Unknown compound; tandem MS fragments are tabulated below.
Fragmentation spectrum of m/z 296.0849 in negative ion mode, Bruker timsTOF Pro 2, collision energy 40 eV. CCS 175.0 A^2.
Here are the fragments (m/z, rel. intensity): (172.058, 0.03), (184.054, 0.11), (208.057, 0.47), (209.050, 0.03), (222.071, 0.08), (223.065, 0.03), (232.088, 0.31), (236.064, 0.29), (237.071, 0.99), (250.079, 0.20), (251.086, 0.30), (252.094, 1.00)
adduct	[M-H]-
neutral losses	CO2 (carbon dioxide) to 252.094, CH2O2 (formic acid (or H2O + CO)) to 250.079
formula	C16H12FN3O2
rdbe	12
groups	carboxylic acid, benzene ring, pyridine, pyrazole, aryl fluoride
smiles	Cn1nccc1C=Cc1cc(C(=O)O)c2ccc(F)cc2n1
name	7-fluoro-2-[2-(1-methyl-1H-pyrazol-5-yl)ethenyl]quinoline-4-carboxylic acid
